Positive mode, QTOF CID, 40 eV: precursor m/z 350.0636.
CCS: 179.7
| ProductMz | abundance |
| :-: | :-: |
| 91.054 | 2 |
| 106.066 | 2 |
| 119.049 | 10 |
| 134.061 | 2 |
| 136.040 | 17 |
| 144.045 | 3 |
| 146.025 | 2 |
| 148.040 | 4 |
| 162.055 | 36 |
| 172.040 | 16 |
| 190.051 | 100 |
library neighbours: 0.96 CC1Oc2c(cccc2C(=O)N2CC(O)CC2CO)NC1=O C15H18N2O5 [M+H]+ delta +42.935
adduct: [M+H]+
formula: C15H15N3O3S2
groups: amide; lactam; thioether; benzene ring; thiazole
smiles: O=C(Nc1nc(C)c(SC)s1)c1cccc2c1OC(C)C(=O)N2
